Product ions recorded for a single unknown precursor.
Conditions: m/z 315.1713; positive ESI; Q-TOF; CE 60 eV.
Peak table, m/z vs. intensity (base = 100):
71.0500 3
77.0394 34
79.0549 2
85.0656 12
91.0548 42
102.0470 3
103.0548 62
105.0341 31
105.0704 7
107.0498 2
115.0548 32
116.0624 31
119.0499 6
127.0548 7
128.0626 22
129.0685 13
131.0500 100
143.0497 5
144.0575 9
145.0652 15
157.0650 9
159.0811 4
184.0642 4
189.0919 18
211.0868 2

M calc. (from [M+H]+): 315.1713 - 1.0073 = 314.1640 Da
Formula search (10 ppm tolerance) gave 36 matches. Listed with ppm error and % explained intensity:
C18H22N2O3 +3.1 ppm, 97%
C12H23N6O2P +6.4 ppm, 93%
C11H19FN8O2 +8.0 ppm, 93%
Preferred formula C18H22N2O3 -- +3.1 ppm, RDBE 9, strongest fragment support.
Peak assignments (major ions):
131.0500 C9H7O+, loss of C9H16N2O2
115.0548 C9H7+, loss of C9H16N2O3
103.0548 C8H7+, loss of C10H16N2O3
91.0548 C7H7+, loss of C11H16N2O3; benzyl/tropylium
77.0394 C6H5+, loss of C12H18N2O3; phenyl
Substructures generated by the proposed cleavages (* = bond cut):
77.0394 *c1ccc(*)cc1
Correct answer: COC1(c2noc(-c3ccc(C4CCCOC4)cc3)n2)CCC1 with formula C18H22N2O3
